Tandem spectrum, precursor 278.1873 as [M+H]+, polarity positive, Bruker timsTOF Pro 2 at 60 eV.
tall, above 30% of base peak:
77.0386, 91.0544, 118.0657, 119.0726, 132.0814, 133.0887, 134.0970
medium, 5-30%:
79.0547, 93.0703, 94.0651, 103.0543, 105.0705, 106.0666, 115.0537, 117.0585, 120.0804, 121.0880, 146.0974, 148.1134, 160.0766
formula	C15H23N3O2
smiles	CCNC(=O)CNC(=O)CCc1cccc(N(C)C)c1
